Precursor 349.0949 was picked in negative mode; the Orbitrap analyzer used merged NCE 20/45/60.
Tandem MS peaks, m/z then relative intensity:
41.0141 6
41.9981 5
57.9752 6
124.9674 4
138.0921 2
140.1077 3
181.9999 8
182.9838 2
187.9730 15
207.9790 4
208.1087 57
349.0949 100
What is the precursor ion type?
[M-H]-
Possible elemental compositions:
C11H14N10O2S (0.0 ppm), C13H17F3N4O2S (-0.7 ppm), C8H18ClF3N8S (+1.7 ppm); 50 CHNOPSFCl formulas within 5 ppm
Anyone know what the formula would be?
C13H17F3N4O2S
Label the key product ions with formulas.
187.9730 C5F2N3OS-, 181.9999 C4H3F3N3S-, 41.0141 CHN2-
Is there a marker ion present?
41.9981 = cyanate
Groups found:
urea; pyrrolidine; trifluoromethyl
Report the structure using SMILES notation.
O=C(Nc1nnc(CC(F)(F)F)s1)N1CCCC1C1CCCO1
